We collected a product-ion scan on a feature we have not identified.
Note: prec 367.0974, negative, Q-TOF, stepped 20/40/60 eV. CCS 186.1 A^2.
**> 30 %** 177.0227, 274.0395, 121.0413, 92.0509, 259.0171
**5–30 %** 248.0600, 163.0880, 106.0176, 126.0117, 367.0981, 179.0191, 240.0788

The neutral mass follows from [M-H]- as 367.0974 + 1.0073 = 368.1047 Da.
Candidates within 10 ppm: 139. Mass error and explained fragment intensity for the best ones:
C19H17ClN4O2 +1.8 ppm, 97%
C18H17N4O3P +2.3 ppm, 100%
C11H15F3N6O5 -2.5 ppm, 100%
Fragments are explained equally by C19H17ClN4O2 and C18H17N4O3P; identified formula C19H17ClN4O2 (+1.8 ppm, RDBE 13).
With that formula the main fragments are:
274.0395 C13H9ClN3O2-, loss of C6H7N
259.0171 C12H6ClN3O2-, loss of C7H10N
248.0600 C12H11ClN3O-, loss of C7H5NO
177.0227 C9H6ClN2-, loss of C10H10N2O2
163.0880 C9H11N2O-, loss of C10H5ClN2O
121.0413 C6H5N2O-, loss of C13H11ClN2O
92.0509 C6H6N-, loss of C13H10ClN3O2
The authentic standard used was 2-{1-[1-(3-chlorophenyl)-1H-pyrazol-4-yl]-N-methylformamido}-N-phenylacetamide, C19H17ClN4O2, SMILES c1ccc(NC(=O)CN(C)C(=O)c2cnn(-c3cccc(Cl)c3)c2)cc1.
